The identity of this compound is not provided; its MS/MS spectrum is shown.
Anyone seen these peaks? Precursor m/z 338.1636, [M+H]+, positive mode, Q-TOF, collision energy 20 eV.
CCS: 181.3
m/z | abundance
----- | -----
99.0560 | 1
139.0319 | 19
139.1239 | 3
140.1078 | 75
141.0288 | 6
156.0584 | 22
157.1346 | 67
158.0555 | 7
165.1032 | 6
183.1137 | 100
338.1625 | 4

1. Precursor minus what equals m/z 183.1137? C8H10ClN
2. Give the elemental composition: C17H24ClN3O2
3. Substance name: 3-[1-(2-chlorophenyl)ethyl]-1-[2-(2-oxoazepan-1-yl)ethyl]urea
4. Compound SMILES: CC(NC(=O)NCCN1CCCCCC1=O)c1ccccc1Cl
